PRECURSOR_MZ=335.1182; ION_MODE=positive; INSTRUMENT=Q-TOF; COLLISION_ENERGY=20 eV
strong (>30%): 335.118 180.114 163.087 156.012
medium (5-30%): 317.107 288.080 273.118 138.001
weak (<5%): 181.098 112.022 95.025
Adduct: [M+H]+
Neutral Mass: 334.1100
Precursor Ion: C15H19N4O3S+
Fragments: 317.107 C15H17N4O2S+, 288.080 C14H14N3O2S+, 273.118 C14H17N4S+, 180.114 C9H14N3O+, 163.087 C9H11N2O+, 156.012 C6H6NO2S+, 138.001 C6H4NOS+, 112.022 C5H6NS+
Neutral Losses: H2O (water) to 317.107
Formula: C15H18N4O3S
Rdbe: 9
Groups: carboxylic acid; amide; pyrazole; thiazole
Smiles: N(CCc1nc(C(=O)O)cs1)C(=O)c1ccn(C2CCCC2)n1
Name: 2-{2-[(1-cyclopentyl-1H-pyrazol-3-yl)formamido]ethyl}-1,3-thiazole-4-carboxylic acid
